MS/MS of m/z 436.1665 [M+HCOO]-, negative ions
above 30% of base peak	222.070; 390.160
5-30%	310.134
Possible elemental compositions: C10H27ClFN9O2S (+0.5 ppm), C18H25N5O3S (+1.2 ppm), C12H31Cl2N7OS (-1.2 ppm), C15H29ClF3N3OS (+2.8 ppm); 98 CHNOPSFCl formulas within 10 ppm
Give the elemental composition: C18H25N5O3S
Which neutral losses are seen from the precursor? CH2O2 (formic acid from the adduct) to 390.160
Connectivity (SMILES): CC1(C)NC(=O)N(CCCSc2nnc(C(C)C)n2Cc2ccco2)C1=O
Instrument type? Bruker timsTOF Pro 2
Collision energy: 20 eV
CCS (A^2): 197.4
